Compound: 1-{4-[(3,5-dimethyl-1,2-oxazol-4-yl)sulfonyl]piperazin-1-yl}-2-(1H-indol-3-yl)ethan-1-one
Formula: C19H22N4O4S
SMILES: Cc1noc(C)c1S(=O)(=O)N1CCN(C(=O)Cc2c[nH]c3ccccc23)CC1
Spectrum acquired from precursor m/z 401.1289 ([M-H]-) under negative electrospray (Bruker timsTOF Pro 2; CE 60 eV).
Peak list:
MEDIUM (5-30%): [63.9628 [O2S-] 64.9703 [HO2S-] 95.0378 96.0458 [C5H6NO-] 130.0669 [C9H8N-] 157.0531]
TALL (>30%): [128.0505 [C9H6N-] 242.1304 [C14H16N3O-]]
CCS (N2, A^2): 180.7
